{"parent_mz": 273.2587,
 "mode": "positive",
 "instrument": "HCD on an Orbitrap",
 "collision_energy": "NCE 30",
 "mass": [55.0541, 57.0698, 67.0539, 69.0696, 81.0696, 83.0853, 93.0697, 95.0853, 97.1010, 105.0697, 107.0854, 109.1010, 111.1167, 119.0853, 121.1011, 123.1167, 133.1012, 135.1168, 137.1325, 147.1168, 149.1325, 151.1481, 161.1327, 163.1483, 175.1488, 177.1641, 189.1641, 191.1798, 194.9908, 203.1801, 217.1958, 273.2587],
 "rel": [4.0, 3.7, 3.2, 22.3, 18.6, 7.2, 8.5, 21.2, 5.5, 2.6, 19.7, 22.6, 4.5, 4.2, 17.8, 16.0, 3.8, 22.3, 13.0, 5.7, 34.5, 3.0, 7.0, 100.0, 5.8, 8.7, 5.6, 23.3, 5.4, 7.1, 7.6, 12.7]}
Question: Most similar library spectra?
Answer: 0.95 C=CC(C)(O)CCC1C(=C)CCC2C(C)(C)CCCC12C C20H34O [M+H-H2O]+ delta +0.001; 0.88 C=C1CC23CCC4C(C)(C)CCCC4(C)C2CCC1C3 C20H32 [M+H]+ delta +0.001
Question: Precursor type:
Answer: [M+H-2H2O]+
Question: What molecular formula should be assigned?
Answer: C20H36O2
Question: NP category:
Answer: Terpenoids > Diterpenoids
Question: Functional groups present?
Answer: alcohol
Question: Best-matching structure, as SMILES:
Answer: C=CC(C)(O)CCC1C(C)(O)CCC2C(C)(C)CCCC21C
Question: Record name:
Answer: Sclareol
Question: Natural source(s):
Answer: Salvia sclarea, Cistus creticus, among others
